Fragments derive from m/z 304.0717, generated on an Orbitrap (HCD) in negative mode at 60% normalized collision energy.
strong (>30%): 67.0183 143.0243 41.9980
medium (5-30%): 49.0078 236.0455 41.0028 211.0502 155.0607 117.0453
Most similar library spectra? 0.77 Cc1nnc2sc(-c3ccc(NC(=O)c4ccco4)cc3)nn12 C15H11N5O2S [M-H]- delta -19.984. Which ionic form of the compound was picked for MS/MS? [M-H]-. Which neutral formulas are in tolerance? C7H17F2N5O2S2 (-0.6 ppm), C8H19NO9S (+3.0 ppm), C17H11N3O3 (-3.5 ppm); 31 CHNOPSFCl formulas within 5 ppm. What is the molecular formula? C17H11N3O3. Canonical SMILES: O=C(Nc1cccc(-c2nc3ncccc3o2)c1)c1ccco1.
